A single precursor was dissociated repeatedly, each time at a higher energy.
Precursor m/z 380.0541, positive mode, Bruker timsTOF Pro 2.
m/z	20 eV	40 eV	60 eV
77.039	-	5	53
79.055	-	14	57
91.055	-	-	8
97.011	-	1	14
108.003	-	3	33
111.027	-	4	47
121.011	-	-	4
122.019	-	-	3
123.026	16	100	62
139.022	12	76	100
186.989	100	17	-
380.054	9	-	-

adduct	[M+H]+
fragments	123.026 C7H7S+, 111.027 C6H7S+, 97.011 C5H5S+, 79.055 C6H7+
formula	C16H14FN3O3S2
smiles	CSc1ccc(S(=O)(=O)NCc2noc(-c3cccc(F)c3)n2)cc1
